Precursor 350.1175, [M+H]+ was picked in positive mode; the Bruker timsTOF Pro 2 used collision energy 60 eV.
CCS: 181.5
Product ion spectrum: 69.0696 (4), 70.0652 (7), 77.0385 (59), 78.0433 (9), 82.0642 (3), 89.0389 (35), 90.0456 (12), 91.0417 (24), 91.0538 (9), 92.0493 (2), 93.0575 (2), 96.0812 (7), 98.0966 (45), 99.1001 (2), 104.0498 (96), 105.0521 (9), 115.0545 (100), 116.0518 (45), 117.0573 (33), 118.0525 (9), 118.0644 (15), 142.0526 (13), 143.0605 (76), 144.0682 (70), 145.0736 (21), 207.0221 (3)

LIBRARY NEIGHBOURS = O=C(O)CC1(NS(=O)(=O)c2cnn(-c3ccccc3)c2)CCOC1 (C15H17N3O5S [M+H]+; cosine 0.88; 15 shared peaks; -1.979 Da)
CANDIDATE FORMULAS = C16H19N3O4S (+1.7 ppm), C19H15F4NO (+3.6 ppm), C8H24ClN7O2S2 (-5.5 ppm); 85 CHNOPSFCl formulas within 10 ppm
FORMULA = C16H19N3O4S
FRAGMENTS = 144.0682 C9H8N2+; 143.0605 C9H7N2+; 104.0498 C7H6N+
SMILES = CC1CCCN(S(=O)(=O)c2cnn(-c3ccccc3)c2)C1C(=O)O
